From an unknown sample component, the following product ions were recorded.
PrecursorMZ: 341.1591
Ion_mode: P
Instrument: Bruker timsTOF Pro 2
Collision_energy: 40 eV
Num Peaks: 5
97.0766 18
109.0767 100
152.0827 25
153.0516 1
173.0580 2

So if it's [M+H]+, the molecule itself is 341.1591 - 1.0073 = 340.1518 Da.
Note: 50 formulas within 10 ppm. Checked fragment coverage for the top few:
C11H17FN10O2 -0.5 ppm, 100%
C16H19F3N4O +2.1 ppm, 100%
C14H16N10O +2.8 ppm, 100%
C18H20N4O3 -5.0 ppm, 100%
C9H16F4N10 +6.7 ppm, 100%
On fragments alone C16H19F3N4O and C14H16N10O are a draw. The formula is C16H19F3N4O (+2.1 ppm, RDBE 8).
Going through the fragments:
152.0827 C7H10N3O+, loss of C9H10F3N
97.0766 C5H9N2+, loss of C11H11F3N2O
Assign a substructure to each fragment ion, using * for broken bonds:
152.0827 *C(=O)NCc1cnn(C)c1C
97.0766 *c1cnn(C)c1C
Solution: 3-[(1,5-dimethyl-1H-pyrazol-4-yl)methyl]-1-{1-[3-(trifluoromethyl)phenyl]ethyl}urea (C16H19F3N4O), SMILES Cc1c(CNC(=O)NC(C)c2cccc(C(F)(F)F)c2)cnn1C.
